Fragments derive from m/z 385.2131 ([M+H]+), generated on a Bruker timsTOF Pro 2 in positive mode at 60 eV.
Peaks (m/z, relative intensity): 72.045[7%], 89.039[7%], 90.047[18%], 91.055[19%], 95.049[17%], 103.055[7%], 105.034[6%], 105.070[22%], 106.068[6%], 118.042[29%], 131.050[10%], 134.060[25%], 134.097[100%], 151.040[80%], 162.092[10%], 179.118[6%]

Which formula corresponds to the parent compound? C22H28N2O4. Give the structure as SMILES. COc1ccc(C(=O)NCc2ccc(C(=O)N(C)C)cc2)c(OCC(C)C)c1. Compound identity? N-{[4-(dimethylcarbamoyl)phenyl]methyl}-4-methoxy-2-(2-methylpropoxy)benzamide.
